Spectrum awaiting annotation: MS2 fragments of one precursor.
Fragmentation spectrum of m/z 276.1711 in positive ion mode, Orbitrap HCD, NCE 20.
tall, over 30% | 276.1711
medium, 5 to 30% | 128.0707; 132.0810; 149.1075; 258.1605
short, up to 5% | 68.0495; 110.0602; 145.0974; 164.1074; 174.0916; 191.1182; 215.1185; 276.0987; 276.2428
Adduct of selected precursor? [M+H]+
What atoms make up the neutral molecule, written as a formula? C15H21N3O2
What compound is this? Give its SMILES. N(Cc1cncc2c1CCC2)C(=O)CC1CNCC1O
